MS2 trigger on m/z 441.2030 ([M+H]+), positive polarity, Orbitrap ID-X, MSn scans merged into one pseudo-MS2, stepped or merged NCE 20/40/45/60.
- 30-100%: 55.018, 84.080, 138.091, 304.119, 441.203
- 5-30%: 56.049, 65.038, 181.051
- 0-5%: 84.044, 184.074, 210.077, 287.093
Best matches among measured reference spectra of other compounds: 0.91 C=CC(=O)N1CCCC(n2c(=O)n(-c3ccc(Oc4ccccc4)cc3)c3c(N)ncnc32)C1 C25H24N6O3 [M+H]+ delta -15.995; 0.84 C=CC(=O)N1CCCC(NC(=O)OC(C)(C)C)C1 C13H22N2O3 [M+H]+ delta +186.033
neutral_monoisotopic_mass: 440.1961
Formula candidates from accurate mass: C17H28N8O4S (+0.7 ppm), C25H24N6O2 (-0.8 ppm), C13H31ClF2N6O6 (-1.0 ppm), C20H35F2O4PS (-1.0 ppm), C22H33O7P (-1.5 ppm); 86 CHNOPSFCl formulas within 5 ppm
Which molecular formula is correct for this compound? C25H24N6O2
Write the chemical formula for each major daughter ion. 304.119 C17H14N5O+; 210.077 C11H8N5+; 184.074 C10H8N4+; 138.091 C8H12NO+; 84.080 C5H10N+; 65.038 C5H5+; 56.049 C3H6N+; 55.018 C3H3O+
Assign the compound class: Benzene and substituted derivatives / Diphenylethers
Chemical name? Ibrutinib
Connectivity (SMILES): C=CC(=O)N1CCCC(n2nc(-c3ccc(Oc4ccccc4)cc3)c3c(N)ncnc32)C1
